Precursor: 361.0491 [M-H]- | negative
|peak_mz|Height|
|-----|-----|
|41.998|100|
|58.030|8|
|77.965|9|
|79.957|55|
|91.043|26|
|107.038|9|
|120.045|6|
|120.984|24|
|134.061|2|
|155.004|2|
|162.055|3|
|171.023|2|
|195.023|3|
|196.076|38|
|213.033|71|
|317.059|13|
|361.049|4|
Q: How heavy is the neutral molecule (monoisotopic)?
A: 362.0573
Q: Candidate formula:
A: C16H14N2O6S
Q: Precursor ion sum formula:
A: C16H13N2O6S-
Q: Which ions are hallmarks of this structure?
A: 41.998 = cyanate
Q: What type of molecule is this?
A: Benzene and substituted derivatives / Anilides
Q: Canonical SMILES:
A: c1cc(NC(=O)c2ccccc2C(=O)O)ccc1S(=O)(=O)NC(C)=O
Q: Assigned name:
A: Phthalylsulfacetamide
Q: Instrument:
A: Orbitrap ID-X, MSn scans merged into one pseudo-MS2
Q: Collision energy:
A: NCE 15/20/40/60 merged
